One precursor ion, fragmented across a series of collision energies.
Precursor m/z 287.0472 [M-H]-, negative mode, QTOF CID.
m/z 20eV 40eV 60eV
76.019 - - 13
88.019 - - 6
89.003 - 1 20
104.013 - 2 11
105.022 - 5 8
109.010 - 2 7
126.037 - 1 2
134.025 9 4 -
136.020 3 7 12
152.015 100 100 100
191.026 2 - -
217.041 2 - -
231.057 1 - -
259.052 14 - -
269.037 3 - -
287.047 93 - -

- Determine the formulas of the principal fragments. 259.052 C13H8FN2O3-, 152.015 C7H3FNO2-, 136.020 C7H3FNO-, 104.013 C6H2NO-, 89.003 C6HO-, 76.019 C5H2N-
- Proposed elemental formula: C14H9FN2O4
- Resolved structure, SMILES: O=C(Nc1cc(F)ccc1O)c1ncoc1-c1ccco1
